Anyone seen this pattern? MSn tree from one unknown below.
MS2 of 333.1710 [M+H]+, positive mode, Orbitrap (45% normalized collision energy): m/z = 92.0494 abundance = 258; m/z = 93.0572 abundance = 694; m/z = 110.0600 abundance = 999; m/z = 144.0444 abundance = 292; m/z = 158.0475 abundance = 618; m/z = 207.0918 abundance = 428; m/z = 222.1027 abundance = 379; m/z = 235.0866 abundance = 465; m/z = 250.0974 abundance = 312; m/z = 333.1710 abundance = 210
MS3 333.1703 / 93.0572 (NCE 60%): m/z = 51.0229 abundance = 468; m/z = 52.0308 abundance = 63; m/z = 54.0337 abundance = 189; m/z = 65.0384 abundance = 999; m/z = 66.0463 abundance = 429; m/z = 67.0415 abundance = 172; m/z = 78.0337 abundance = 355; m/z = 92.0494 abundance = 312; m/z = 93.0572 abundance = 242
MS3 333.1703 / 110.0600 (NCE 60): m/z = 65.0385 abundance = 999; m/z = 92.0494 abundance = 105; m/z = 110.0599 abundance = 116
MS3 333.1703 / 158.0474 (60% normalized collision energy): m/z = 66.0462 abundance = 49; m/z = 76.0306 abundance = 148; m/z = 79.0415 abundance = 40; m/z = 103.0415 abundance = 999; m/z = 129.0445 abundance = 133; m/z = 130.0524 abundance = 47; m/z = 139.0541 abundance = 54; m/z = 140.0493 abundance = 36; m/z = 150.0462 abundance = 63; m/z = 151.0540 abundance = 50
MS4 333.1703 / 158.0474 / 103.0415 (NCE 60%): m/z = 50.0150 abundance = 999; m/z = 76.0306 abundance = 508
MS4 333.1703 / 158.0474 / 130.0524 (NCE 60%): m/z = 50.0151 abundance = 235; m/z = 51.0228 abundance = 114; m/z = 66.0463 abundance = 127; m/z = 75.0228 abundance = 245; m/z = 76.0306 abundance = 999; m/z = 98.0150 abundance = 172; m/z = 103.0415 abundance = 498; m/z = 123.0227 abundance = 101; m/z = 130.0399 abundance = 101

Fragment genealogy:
C20H21N4O+, minus C14H14N3O gives C6H7N+
C20H21N4O+, minus C14H13N3 gives C6H8NO+
Q: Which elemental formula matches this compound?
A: C20H20N4O
Q: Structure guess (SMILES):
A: CCCCc1nnc(-c2cc3ccccc3n2Cc2ccccn2)o1
